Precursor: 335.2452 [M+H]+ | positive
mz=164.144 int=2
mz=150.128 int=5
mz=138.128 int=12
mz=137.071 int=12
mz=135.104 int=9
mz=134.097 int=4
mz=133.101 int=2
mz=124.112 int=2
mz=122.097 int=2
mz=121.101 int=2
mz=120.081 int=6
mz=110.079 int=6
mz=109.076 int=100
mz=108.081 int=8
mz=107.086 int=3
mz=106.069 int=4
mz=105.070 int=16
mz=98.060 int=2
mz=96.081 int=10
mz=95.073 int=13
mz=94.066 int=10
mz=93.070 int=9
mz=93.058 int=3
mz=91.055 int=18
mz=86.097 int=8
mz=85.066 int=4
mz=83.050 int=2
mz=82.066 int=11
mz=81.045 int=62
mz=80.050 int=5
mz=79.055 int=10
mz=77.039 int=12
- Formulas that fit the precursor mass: C15H31FN4O3 (-0.3 ppm), C11H30N10S (+1.1 ppm), C18H30N4O2 (+3.1 ppm), C13H28F2N8 (-7.7 ppm), C23H30N2 (-8.9 ppm); 12 CHNOPSFCl formulas within 10 ppm
- What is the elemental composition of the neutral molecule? C18H30N4O2
- Give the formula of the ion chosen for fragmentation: C18H31N4O2+
- What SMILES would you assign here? CCn1ccc(CC(=O)NC2CC3(CC2O)CN(C)C3C(C)C)n1
- MS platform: Bruker timsTOF Pro 2
- Energy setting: 60 eV
- Collision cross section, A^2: 188.4
